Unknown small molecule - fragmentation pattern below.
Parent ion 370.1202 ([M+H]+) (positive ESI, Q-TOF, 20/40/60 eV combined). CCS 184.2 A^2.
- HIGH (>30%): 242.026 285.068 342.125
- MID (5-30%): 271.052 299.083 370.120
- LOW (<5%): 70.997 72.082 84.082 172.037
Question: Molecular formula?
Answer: C17H18F3N3OS
Question: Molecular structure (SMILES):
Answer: C1CCN(Cc2csc(-c3ccc(C(F)(F)F)cc3)n2)C(C)C(=O)N1
